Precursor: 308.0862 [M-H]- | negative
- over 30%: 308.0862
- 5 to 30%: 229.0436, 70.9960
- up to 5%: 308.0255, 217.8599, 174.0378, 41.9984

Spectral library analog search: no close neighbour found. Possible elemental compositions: C17H15N3OS (-0.3 ppm), C9H19N5O3S2 (+1.8 ppm), C6H15ClF3N7O2 (+2.2 ppm), C19H16ClNO (+4.6 ppm), C6H18ClF2N7OS (-5.0 ppm); 22 CHNOPSFCl formulas within 5 ppm. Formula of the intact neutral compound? C17H15N3OS. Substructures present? amide, benzene ring, pyridine, thiazole. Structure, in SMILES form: Cc1csc(-c2ccc(CNC(=O)c3cccnc3)cc2)n1. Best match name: N-{[4-(4-METHYL-1,3-THIAZOL-2-YL)PHENYL]METHYL}PYRIDINE-3-CARBOXAMIDE. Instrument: Orbitrap ID-X, MSn scans merged into one pseudo-MS2. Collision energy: merged NCE 20/30/40/45/60.
